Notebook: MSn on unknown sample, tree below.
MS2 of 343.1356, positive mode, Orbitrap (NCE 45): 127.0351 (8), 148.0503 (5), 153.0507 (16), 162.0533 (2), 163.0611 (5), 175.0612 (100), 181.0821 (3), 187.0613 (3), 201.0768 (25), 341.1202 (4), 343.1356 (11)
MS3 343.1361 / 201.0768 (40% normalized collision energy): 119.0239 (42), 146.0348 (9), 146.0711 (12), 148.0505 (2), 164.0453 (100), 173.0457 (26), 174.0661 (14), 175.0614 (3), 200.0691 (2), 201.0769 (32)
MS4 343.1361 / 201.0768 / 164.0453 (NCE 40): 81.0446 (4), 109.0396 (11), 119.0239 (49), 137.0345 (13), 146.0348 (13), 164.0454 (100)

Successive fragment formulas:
C18H17F2N4O+, minus C8H8F2 gives C10H9N4O+
Question: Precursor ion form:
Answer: [M+H]+
Question: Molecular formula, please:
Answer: C18H16F2N4O
Question: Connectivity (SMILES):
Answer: O=c1[nH]cnc2c(N3CCC(c4ccc(F)c(F)c4)CC3)nccc12
